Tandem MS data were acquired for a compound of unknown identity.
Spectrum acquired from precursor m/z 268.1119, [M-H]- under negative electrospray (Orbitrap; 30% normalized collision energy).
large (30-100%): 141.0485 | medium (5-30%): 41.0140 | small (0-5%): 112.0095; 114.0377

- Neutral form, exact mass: 269.1198
- Molecular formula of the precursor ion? C12H18N3O2S-
- Determine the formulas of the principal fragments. 141.0485 C6H9N2S-, 41.0140 CHN2-
- m/z 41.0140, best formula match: CHN2-
- Determine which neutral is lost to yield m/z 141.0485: C6H9NO2
- Elemental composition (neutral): C12H19N3O2S
- Unsaturation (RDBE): 5
- Notes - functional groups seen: urea; thiazole
- Translate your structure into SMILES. CCc1nc(NC(=O)NCC2CCCO2)sc1C
